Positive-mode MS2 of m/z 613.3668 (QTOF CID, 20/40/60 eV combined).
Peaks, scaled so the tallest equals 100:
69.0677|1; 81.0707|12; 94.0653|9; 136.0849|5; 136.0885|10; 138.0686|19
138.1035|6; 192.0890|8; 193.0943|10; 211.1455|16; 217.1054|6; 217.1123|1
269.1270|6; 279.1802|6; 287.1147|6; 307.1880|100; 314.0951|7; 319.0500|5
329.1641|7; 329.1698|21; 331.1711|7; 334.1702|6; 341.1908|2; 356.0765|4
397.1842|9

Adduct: [2M+H]+
Formula: C14H22N6O2
Fragments: 307.1880 C14H23N6O2+; 211.1455 C11H19N2O2+; 192.0890 C8H10N5O+; 94.0653 C6H8N+; 81.0707 C6H9+
Groups: amide
Smiles: CC1=C(C(=O)NCC2CCCOC2)C(C)n2nnnc2N1C
